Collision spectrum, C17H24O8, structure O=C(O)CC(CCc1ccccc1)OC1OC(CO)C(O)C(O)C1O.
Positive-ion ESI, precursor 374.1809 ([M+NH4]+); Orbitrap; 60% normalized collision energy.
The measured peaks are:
{"peaks": [[57.0333,2],[69.0332,4],[81.0332,2],[85.0281,12],[91.0539,46],[97.0282,3],[115.0540,2],[117.0696,100],[129.0695,4],[131.0853,65],[159.0802,6]]}
